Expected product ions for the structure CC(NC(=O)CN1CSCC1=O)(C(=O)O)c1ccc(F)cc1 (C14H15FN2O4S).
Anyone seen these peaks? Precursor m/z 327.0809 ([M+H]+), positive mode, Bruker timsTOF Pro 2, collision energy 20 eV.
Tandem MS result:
S, > 30 % | 144.0117 / 138.0717 / 167.0507 / 116.0168
M, 5–30 % | 121.0451 / 281.0759 / 88.0218
